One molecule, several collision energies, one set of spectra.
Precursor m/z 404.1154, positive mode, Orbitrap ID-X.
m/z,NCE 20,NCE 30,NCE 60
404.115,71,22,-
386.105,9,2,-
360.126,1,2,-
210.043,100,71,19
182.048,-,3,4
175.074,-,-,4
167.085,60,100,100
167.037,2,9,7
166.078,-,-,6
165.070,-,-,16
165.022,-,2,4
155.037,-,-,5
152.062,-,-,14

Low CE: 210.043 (C9H9ClN3O+) most intense. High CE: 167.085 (C13H11+) most intense.
1. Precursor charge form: [M+H]+
2. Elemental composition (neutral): C23H18ClN3O2
3. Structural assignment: Cc1nc2ccc(Cl)cn2c(=O)c1NC(=O)C(c1ccccc1)c1ccccc1
